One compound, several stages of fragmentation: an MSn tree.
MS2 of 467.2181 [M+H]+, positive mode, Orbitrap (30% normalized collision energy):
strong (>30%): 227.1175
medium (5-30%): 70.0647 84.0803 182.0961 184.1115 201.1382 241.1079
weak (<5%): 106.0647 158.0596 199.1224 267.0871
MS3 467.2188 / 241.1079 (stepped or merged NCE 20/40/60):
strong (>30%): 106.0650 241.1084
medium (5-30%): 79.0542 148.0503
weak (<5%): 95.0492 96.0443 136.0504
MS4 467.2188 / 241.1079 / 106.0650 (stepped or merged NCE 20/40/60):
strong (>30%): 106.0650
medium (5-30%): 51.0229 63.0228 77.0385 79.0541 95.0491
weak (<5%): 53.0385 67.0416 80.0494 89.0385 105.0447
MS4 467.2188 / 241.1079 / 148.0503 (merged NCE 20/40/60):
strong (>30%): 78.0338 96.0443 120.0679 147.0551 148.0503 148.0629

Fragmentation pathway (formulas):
C27H27N6O2+, minus C14H14N2O gives C13H13N4O+, minus C6H5N3O gives C7H8N+
C27H27N6O2+, minus C14H14N2O gives C13H13N4O+, minus C6H7N gives C7H6N3O+
1. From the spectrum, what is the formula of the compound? C27H26N6O2
2. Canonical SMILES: O=C(Nc1cccc(Cn2nc3ccccn3c2=O)c1)N1CCCC(c2cc3ccccc3[nH]2)C1
